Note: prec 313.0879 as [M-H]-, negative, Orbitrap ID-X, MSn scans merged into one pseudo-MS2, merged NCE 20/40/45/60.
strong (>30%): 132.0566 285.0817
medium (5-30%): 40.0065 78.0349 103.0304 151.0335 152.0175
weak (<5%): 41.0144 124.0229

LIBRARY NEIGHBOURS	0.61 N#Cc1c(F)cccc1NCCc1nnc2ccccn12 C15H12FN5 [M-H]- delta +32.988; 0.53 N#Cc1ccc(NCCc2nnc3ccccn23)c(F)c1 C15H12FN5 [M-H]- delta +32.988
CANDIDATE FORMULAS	C10H16F6O4 (-0.3 ppm), C14H14N6OS (+0.6 ppm), C10H19FN2O6S (+1.2 ppm), C11H15FN6O2S (-3.0 ppm), C9H14F4N6S (+4.8 ppm); 32 CHNOPSFCl formulas within 5 ppm
FORMULA	C14H14N6OS
SMILES	Cc1sc(-n2cnnn2)c(C(=O)NCc2ccccn2)c1C
